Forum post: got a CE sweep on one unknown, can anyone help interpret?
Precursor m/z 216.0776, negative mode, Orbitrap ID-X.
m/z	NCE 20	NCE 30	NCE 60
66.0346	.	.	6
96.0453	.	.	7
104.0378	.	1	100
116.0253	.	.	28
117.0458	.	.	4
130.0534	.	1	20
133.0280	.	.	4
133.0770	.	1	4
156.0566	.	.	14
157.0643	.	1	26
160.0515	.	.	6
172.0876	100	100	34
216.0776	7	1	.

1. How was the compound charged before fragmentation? [M-H]-
2. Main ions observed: 172.0876 C10H10N3-; 157.0643 C9H7N3-; 156.0566 C9H6N3-; 130.0534 C8H6N2-; 116.0253 C6H2N3-
3. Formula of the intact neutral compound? C11H11N3O2
4. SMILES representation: Cn1ncc2c(C(=O)O)cc(C3CC3)nc21
